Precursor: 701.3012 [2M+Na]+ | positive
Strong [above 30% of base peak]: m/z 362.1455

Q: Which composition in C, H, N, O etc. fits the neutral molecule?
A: C17H20F3N3O
Q: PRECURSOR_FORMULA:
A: C34H40F6N6NaO2+
Q: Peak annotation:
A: 362.1455 C17H20F3N3NaO+
Q: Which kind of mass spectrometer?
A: Bruker timsTOF Pro 2
Q: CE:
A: 20/40/60 eV combined
Q: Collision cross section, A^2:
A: 262.0
